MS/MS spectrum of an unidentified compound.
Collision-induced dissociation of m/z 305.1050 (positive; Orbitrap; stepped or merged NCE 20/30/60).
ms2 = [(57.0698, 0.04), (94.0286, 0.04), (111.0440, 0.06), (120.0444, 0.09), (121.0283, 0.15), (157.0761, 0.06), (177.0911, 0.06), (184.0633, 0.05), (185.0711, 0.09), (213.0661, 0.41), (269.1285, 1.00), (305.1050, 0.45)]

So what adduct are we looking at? [M+H]+. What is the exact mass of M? 304.0979. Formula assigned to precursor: C16H18ClN2O2+. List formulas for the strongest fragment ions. 269.1285 C16H17N2O2+; 213.0661 C12H9N2O2+; 185.0711 C11H9N2O+; 121.0283 C7H5O2+; 120.0444 C7H6NO+. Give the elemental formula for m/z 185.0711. C11H9N2O+. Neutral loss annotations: ClH (hydrogen chloride) to 269.1285. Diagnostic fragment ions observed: 57.0698 = butyl cation. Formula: C16H17ClN2O2. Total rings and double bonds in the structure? 9. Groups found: amide; benzene ring; pyridine; aryl chloride. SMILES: CCCCOc1cccc(C(=O)Nc2cccnc2Cl)c1.
